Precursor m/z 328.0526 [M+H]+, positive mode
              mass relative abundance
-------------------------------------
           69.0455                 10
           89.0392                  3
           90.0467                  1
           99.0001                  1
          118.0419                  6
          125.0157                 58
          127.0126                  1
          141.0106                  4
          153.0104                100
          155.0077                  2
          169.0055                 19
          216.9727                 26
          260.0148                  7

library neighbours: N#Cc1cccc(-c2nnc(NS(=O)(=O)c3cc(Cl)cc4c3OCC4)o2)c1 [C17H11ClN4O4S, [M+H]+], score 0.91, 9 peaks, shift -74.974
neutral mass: 327.0444
formula: C13H14ClN3O3S
diagnostic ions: 125.0157 = chlorobenzyl
smiles: O=S(=O)(NCCn1ccnc1)c1cc(Cl)cc2c1OCC2
instrument: Bruker timsTOF Pro 2
collision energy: 40 eV
ccs: 175.2
